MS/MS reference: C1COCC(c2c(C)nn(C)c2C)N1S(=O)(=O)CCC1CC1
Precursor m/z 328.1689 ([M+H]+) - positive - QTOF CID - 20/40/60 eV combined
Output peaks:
[82.0656, 5], [84.0452, 13] (C4H6NO+), [111.0922, 11] (C6H11N2+), [122.0729, 9], [136.0882, 23] (C7H10N3+), [137.1011, 13], [150.1036, 4] (C8H12N3+), [166.0986, 7] (C8H12N3O+), [180.1138, 10] (C9H14N3O+), [328.1702, 100] (C15H26N3O3S+)
